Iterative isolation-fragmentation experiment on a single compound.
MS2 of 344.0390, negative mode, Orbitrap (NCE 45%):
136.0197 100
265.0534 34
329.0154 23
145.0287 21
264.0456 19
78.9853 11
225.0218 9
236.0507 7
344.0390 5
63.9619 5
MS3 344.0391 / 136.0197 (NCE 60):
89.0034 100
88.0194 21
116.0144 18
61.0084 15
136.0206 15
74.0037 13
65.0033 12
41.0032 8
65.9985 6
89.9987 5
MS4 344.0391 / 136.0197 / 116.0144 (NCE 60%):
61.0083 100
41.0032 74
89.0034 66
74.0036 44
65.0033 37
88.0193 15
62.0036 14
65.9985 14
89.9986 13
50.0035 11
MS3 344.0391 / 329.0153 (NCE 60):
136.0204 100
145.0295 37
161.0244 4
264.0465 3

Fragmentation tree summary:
C17H11FNO4S-, minus CH3 gives C16H8FNO4S-
Question: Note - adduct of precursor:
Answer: [M-H]-
Question: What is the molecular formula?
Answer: C17H12FNO4S
Question: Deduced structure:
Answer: CS(=O)(=O)c1ccc(Oc2cc(F)cc(C#N)c2)c2c1C(=O)CC2
